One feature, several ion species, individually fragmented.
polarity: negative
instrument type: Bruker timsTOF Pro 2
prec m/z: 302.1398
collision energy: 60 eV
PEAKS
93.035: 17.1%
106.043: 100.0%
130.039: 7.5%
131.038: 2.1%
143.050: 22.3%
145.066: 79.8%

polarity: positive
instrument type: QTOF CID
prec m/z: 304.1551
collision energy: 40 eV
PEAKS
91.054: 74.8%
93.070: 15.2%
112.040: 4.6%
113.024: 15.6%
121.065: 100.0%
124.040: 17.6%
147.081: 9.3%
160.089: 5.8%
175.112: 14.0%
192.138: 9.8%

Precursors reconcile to 303.1471 from 302.1398 as [M-H]-, 303.1478 from 304.1551 as [M+H]+.
Q: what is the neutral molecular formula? C17H21NO4. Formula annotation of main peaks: from the [M+H]+ precursor, 124.040 C6H6NO2+; 121.065 C8H9O+; 113.024 C5H5O3+; 93.070 C7H9+; 91.054 C7H7+. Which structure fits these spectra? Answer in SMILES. COc1ccccc1CC1CCCN1C(=O)C1CC1C(=O)O.
